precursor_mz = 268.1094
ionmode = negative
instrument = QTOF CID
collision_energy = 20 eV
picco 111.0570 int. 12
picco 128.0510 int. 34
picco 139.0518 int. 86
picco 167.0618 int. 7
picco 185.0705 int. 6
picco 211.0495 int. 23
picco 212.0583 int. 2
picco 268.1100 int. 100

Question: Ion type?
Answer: [M-H]-
Question: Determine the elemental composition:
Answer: C15H15N3O2
Question: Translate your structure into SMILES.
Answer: C(C=C)NC(=O)CNC(=O)c1ccnc2ccccc12
